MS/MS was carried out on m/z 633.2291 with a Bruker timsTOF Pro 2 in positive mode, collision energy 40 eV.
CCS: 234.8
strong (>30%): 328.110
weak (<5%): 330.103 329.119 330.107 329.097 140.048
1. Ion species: [2M+Na]+
2. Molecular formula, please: C15H19N3O2S
3. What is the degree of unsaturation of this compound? 8
4. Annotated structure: o1nc(-c2ccccc2C)nc1CSCC(=O)NC(C)C
5. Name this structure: 2-({[3-(2-methylphenyl)-1,2,4-oxadiazol-5-yl]methyl}sulfanyl)-N-(propan-2-yl)acetamide
